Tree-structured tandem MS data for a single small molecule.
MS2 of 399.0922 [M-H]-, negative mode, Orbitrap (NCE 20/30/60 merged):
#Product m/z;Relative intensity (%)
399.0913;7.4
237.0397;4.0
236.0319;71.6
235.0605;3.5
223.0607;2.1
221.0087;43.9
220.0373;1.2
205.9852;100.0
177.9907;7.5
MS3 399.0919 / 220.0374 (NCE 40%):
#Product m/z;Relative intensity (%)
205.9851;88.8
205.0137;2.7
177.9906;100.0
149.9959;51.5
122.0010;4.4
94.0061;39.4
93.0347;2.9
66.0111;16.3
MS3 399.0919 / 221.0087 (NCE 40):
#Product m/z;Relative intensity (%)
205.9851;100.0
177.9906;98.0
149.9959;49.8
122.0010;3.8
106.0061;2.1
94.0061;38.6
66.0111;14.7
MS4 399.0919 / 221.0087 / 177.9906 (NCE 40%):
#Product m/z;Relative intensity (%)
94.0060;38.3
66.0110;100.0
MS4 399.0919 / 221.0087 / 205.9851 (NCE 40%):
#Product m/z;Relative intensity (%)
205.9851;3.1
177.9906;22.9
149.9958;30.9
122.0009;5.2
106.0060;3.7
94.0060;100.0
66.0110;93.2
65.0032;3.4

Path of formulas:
C17H19O11-, minus C6H11O6 gives C11H8O5-
C17H19O11-, minus C7H14O5 gives C10H5O6-, minus C2H3O gives C8H2O5-
C17H19O11-, minus C7H14O5 gives C10H5O6-, minus CH3 gives C9H2O6-
Molecular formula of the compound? C17H20O11
Compound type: Coumarin glycosides
Candidate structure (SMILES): COc1c(OC2OC(CO)C(O)C(O)C2O)c(OC)c2oc(=O)ccc2c1O
What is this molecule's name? 5-Hydroxyisofraxidin 7-beta-D-Glucoside
